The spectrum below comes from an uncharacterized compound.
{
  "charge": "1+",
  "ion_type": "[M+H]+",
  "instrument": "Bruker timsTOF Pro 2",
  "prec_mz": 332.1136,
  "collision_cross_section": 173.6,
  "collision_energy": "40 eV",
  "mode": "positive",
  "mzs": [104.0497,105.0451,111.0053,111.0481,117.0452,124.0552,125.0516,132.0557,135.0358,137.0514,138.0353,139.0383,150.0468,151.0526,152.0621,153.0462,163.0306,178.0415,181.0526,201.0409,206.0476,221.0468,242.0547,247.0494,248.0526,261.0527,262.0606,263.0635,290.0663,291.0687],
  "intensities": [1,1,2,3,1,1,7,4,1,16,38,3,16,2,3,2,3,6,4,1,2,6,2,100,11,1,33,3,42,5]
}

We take [M+H]+, so the intact neutral weighs 332.1136 - 1.0073 = 331.1063 Da.
Elemental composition C13H13F4N5O (+2.1 ppm, RDBE 8), picked from 57 formulas within 10 ppm.
Reading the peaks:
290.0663 C10H8F4N5O+, loss of propene (C3H6)
138.0353 C7H5FNO+, loss of C6H9F3N4
Explained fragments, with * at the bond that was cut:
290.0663 *n1nnnc1-c1ccc(NC(=O)CC(F)(F)F)cc1F
138.0353 *C(=O)Nc1ccc(*)c(F)c1
Record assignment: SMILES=CC(C)n1nnnc1-c1ccc(NC(=O)CC(F)(F)F)cc1F; formula=C13H13F4N5O
